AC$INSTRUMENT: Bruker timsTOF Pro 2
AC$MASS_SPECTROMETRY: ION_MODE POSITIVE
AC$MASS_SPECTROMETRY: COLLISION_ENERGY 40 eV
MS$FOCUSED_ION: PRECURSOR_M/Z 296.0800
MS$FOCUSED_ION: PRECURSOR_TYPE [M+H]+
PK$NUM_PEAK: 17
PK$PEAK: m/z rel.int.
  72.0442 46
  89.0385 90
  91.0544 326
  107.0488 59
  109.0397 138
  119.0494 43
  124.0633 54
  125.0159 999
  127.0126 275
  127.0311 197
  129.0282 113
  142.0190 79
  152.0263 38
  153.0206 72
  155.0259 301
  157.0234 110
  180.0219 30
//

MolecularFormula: C13H14ClN3O3
Identify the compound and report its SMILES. CCc1nonc1NC(=O)COc1ccc(Cl)c(C)c1
